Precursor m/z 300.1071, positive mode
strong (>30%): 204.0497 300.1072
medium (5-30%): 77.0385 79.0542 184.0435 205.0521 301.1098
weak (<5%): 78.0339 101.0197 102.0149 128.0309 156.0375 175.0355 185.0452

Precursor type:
[M+H]+
Formula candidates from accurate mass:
C12H12F3N5O (+1.4 ppm), C17H17NO2S (+6.1 ppm), C14H15F2NO4 (+9.7 ppm); 34 CHNOPSFCl formulas within 10 ppm
Neutral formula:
C12H12F3N5O
Top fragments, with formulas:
204.0497 C6H5F3N5+, 184.0435 C6H4F2N5+, 79.0542 C6H7+
What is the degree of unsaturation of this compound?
8
Deduced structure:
OCC1C=CC(Nc2ccc3nnc(C(F)(F)F)n3n2)C1
Which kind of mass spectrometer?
Bruker timsTOF Pro 2
Which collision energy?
stepped 20/40/60 eV
CCS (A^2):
163.2
